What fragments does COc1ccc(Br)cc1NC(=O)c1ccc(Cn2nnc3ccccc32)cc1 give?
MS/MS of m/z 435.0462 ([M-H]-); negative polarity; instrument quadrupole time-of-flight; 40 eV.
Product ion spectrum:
over 30%: 118.041 [C6H4N3-] / 211.936 [C7H3BrNO2-] | 5 to 30%: 78.919 [Br-] / 420.023 [C20H13BrN4O2-] / 435.049 [C21H16BrN4O2-]
Ion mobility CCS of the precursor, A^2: 203.4
